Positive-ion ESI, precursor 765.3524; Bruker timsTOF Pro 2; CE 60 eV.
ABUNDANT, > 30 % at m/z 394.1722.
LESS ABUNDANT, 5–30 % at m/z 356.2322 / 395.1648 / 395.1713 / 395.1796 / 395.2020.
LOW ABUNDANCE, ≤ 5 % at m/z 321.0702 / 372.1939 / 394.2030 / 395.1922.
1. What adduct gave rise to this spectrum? [2M+Na]+
2. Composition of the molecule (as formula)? C18H24F3N3O2
